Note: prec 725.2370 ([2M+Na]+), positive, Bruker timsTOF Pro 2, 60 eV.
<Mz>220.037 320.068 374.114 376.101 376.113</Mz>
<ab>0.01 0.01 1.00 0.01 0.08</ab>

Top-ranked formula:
C16H21N3O4S
Assigned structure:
Cc1noc(C2OCCC2CNS(=O)(=O)c2ccc(C)c(C)c2)n1
